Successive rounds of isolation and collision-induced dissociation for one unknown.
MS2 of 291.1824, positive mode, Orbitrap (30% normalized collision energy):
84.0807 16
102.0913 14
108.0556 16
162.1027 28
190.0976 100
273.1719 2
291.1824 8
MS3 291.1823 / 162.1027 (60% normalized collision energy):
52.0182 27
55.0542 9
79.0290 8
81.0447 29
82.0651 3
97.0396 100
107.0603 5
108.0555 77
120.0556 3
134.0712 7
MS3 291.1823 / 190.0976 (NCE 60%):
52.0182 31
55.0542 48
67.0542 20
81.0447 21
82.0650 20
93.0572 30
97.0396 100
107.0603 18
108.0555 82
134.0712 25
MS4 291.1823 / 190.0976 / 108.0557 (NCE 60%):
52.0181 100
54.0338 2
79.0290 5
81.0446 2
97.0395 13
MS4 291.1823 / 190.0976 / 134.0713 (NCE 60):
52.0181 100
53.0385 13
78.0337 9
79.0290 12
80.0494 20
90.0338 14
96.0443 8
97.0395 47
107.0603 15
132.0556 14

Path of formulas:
C15H23N4O2+, minus C6H11NO2 gives C9H12N3+
C15H23N4O2+, minus C5H11NO gives C10H12N3O+, minus C5H6O gives C5H6N3+
C15H23N4O2+, minus C5H11NO gives C10H12N3O+, minus C3H4O gives C7H8N3+
Q: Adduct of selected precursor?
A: [M+H]+
Q: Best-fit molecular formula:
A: C15H22N4O2
Q: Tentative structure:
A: O=C(C1CCN(c2cnccn2)CC1)N1CCCC1CO
